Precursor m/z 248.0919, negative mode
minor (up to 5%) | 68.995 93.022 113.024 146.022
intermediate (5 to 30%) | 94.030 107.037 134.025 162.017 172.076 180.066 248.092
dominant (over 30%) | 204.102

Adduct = [M-H]-
Neutral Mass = 249.1001
Formula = C13H15NO4
Fragments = 204.102 C12H14NO2-; 134.025 C7H4NO2-; 107.037 C6H5NO-
Neutral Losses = CO2 (carbon dioxide) to 204.102
Rdbe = 7
Smiles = COc1ccccc1N1CC(C(=O)O)CCC1=O
Instrument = Orbitrap ID-X
Collision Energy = merged NCE 20/30/60
